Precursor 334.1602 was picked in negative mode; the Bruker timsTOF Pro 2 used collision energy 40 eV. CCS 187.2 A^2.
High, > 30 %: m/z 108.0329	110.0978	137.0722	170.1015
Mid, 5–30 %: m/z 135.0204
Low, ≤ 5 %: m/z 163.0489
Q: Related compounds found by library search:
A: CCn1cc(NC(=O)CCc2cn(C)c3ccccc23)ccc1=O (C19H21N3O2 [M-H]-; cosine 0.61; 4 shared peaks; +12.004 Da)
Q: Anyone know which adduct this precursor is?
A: [M-H]-
Q: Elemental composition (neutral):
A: C17H25N3O2S
Q: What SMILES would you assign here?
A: CCn1cc(NC(=O)N2CCSC3(CCCCC3)C2)ccc1=O
